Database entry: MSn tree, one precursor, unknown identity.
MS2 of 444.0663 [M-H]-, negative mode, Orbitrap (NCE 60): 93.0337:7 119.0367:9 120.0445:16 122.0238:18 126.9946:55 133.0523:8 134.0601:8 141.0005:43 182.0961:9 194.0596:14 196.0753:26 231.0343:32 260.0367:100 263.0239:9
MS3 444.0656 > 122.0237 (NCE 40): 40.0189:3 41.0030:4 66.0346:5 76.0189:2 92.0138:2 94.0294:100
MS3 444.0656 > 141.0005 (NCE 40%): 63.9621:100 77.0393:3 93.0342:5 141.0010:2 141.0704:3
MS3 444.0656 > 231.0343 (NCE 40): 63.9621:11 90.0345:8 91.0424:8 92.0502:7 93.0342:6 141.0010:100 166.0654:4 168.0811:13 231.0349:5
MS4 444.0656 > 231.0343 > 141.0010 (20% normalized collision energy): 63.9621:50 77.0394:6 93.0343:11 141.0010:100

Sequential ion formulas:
C22H19ClNO5S- -(C16H14ClNO3)-> C6H5O2S-
1. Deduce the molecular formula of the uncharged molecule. C22H20ClNO5S
2. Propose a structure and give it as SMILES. O=S(=O)(Nc1cccc(C2OCC(COc3ccc(Cl)cc3)O2)c1)c1ccccc1
